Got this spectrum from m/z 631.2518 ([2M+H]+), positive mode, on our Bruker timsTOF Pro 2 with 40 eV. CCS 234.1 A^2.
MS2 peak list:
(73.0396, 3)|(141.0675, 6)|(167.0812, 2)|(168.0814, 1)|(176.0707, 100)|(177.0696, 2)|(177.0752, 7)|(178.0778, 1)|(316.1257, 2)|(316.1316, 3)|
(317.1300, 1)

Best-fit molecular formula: C16H17N3O4. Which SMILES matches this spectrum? CC(NC(=O)NCc1ccco1)c1ccc2c(c1)NC(=O)CO2.
